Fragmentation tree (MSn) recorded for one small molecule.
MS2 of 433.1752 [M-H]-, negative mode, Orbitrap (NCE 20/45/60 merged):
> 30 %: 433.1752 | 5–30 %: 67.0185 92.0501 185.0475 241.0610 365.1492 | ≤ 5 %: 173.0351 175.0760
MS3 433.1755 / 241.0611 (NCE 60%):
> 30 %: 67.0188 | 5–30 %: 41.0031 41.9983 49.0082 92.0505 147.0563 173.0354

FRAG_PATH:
C25H25N2O5-, minus C12H16O2 gives C13H9N2O3-
{"formula": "C25H26N2O5", "class": "Benzenoids > Benzene and substituted derivatives > Anilides", "name": "JW 55", "smiles": "c1(OC)ccc(C2(CNC(=O)c3ccc(NC(=O)c4ccco4)cc3)CCOCC2)cc1"}
